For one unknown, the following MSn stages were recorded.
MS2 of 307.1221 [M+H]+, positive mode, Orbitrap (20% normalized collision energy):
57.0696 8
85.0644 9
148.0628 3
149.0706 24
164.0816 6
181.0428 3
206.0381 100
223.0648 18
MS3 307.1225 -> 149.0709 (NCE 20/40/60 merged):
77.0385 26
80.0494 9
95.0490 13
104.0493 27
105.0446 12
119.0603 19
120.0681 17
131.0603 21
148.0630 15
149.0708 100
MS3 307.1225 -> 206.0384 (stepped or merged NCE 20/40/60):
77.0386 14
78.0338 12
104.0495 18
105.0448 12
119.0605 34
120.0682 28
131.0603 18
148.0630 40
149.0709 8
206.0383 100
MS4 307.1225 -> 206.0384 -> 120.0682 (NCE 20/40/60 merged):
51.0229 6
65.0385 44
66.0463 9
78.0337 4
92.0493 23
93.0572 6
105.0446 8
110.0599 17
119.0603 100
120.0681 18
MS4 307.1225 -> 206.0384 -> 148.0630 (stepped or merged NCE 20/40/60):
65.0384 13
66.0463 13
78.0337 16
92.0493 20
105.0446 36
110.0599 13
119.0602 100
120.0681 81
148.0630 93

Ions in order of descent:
C14H19N4O2S+ -(C6H10N2OS)-> C8H9N2O+
C14H19N4O2S+ -(C5H11NO)-> C9H8N3OS+ -(C2NOS)-> C7H8N2+
C14H19N4O2S+ -(C5H11NO)-> C9H8N3OS+ -(CNS)-> C8H8N2O+
MolecularFormula: C14H18N4O2S
Putative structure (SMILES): Cc1cc(C)n(NC(=S)NC(=O)CC(C)C)c(=O)c1C#N
Known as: N-(3-cyano-4,6-dimethyl-2-oxo-1(2H)-pyridinyl)-N'-(3-methylbutanoyl)thiourea
